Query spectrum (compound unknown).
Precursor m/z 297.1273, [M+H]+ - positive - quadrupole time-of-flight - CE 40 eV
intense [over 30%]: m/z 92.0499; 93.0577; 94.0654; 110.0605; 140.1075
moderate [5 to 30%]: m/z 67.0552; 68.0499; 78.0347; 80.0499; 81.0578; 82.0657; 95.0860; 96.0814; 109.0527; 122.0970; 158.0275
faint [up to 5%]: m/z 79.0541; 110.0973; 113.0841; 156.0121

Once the [M+H]+ adduct is accounted for, M = 297.1273 - 1.0073 = 296.1200 Da.
33 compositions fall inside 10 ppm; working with C14H20N2O3S (+1.9 ppm; RDBE 6).
Peak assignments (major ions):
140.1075 C8H14NO+, loss of C6H7NO2S
110.0605 C6H8NO+, loss of C8H13NO2S
94.0654 C6H8N+, loss of C8H13NO3S
93.0577 C6H7N+, loss of C8H14NO3S
92.0499 C6H6N+, loss of C8H15NO3S
Fragment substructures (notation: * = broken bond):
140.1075 *N1CCC(C2CCOC2)C1
94.0654 *c1ccc(C)nc1
93.0577 *c1ccc(C)nc1
92.0499 *c1ccc(C)nc1
Hence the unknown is Cc1ccc(S(=O)(=O)N2CCC(C3CCOC3)C2)cn1, corresponding to C14H20N2O3S.
